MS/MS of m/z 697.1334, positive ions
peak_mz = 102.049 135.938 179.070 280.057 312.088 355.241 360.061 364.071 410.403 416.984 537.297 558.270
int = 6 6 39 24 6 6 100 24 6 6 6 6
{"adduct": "[2M+Na]+", "formula": "C16H16ClNO5", "groups": "ester; amide; methoxy; benzene ring; furan; aryl chloride", "name": "methyl 2-{3-[(3-chloro-4-methoxyphenyl)(methyl)carbamoyl]furan-2-yl}acetate", "smiles": "c1(C(=O)N(C)c2ccc(OC)c(Cl)c2)ccoc1CC(=O)OC", "instrument": "Bruker timsTOF Pro 2", "collision_energy": "60 eV", "ccs": "251.6"}
